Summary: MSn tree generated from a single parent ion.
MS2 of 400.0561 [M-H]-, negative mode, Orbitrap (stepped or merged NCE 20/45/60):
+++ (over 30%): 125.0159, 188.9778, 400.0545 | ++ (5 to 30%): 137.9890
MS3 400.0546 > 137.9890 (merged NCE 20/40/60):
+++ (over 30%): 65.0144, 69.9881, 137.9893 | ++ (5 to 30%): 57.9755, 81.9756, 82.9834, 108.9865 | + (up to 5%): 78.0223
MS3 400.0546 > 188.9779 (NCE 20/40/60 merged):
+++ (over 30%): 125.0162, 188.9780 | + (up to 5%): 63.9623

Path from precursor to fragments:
C16H19ClN3O3S2- -(C9H13N3OS)-> C7H6ClO2S-
- Which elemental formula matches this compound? C16H20ClN3O3S2
- SMILES: CCN(CC)C(=O)Cc1csc(NS(=O)(=O)c2cccc(Cl)c2C)n1
